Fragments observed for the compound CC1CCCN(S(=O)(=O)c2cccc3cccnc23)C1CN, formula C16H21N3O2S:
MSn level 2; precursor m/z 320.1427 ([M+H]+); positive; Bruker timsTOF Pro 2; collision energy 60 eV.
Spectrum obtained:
mz,intensity
68.0497,22
70.0652,29
75.0230,27
77.0388,80
82.0652,23
96.0811,246
98.0968,143
101.0391,213
102.0382,50
110.0970,24
116.0495,26
128.0501,999
148.0220,30
160.0221,35
176.0170,26
192.0127,21
CCS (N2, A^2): 168.0
